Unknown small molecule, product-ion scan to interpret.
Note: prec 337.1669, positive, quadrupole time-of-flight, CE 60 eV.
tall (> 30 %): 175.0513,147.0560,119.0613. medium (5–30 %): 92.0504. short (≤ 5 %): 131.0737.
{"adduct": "[M+H]+", "formula": "C19H20N4O2", "smiles": "c12ccc(C(=O)N3CCCC3c3cccc(C)n3)cc1[nH]c(=O)n2C"}
